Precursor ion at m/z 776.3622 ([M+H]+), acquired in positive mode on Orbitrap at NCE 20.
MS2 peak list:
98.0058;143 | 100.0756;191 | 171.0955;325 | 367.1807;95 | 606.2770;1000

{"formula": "C40H53N7O5S2", "fragments": "171.0955 C8H15N2S+; 100.0756 C5H10NO+; 98.0058 C4H4NS+", "class": "Organic acids and derivatives > Carboxylic acids and derivatives > Amino acids, peptides, and analogues", "smiles": "CC(C)c1nc(CN(C)C(=O)NC(CCN2CCOCC2)C(=O)NC(CCC(Cc2ccccc2)NC(=O)OCc2cncs2)Cc2ccccc2)cs1", "name": "Cobicistat"}
